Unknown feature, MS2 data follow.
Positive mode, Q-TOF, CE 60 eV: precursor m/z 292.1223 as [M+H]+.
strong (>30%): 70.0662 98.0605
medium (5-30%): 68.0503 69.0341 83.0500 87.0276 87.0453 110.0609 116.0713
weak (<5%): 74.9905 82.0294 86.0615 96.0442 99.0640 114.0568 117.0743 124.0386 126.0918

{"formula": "C12H21NO5S", "smiles": "C(CS(=O)(=O)CC(C)C)C(=O)N1CCC(C(=O)O)C1"}
